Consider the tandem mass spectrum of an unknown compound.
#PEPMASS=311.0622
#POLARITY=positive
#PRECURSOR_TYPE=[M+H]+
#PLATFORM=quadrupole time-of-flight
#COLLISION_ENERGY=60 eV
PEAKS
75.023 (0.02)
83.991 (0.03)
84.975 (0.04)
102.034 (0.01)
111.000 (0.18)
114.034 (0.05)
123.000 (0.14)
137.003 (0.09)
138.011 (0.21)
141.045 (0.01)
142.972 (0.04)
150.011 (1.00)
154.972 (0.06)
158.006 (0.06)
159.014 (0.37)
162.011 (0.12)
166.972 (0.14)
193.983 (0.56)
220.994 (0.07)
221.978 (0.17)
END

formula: C14H15ClN2O2S
smiles: CCC(CO)NC(=O)c1csc(-c2ccc(Cl)cc2)n1
name: 2-(4-chlorophenyl)-N-(1-hydroxybutan-2-yl)-1,3-thiazole-4-carboxamide
